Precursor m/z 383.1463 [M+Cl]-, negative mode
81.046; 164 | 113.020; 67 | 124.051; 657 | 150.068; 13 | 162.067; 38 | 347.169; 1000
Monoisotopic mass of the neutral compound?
348.1762
Molecular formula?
C18H22F2N4O
Which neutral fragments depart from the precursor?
ClH (hydrogen chloride) to 347.169
Molecule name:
N-[2-(3,4-difluorophenyl)-1-(propan-2-yl)pyrrolidin-3-yl]-2-methyl-1H-imidazole-4-carboxamide
Report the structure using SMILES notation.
Cc1nc(C(=O)NC2CCN(C(C)C)C2c2ccc(F)c(F)c2)c[nH]1
Which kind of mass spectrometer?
Bruker timsTOF Pro 2
Energy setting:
40 eV
Collision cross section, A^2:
189.8
